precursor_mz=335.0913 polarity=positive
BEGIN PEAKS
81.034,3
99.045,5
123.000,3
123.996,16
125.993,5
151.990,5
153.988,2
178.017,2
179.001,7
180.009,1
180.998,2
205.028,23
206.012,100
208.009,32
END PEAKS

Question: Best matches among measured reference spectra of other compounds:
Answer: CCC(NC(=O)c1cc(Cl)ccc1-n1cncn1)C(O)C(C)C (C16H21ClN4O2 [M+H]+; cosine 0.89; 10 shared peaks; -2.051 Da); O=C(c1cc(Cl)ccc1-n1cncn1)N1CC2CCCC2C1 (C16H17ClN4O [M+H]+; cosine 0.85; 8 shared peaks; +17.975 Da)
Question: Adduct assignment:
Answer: [M+H]+
Question: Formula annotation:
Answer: C15H15ClN4O3
Question: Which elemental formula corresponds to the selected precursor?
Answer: C15H16ClN4O3+
Question: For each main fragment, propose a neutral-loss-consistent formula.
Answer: 206.012 C9H5ClN3O+; 123.996 C6H3ClN+; 99.045 C5H7O2+
Question: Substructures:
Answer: ester; amide; methoxy; benzene ring; aryl chloride
Question: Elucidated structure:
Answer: COC(=O)C1(CNC(=O)c2cc(Cl)ccc2-n2cncn2)CC1
Question: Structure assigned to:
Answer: methyl 1-({[5-chloro-2-(1H-1,2,4-triazol-1-yl)phenyl]formamido}methyl)cyclopropane-1-carboxylate
Question: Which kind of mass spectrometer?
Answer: Bruker timsTOF Pro 2
Question: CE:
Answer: 40 eV
Question: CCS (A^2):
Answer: 177.0
